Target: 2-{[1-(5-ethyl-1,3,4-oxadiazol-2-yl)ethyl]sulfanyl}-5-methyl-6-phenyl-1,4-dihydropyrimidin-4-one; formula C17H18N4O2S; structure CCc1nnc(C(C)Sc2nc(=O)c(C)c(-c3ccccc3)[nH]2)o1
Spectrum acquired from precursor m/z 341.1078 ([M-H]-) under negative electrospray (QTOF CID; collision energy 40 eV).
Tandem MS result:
Peak m/z   Height [%] Annotation
--------------------------------
209.071    2
215.028    27         C11H7N2OS-
217.044    100        C11H9N2OS-
243.060    7          C13H11N2OS-
Collision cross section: 189.0
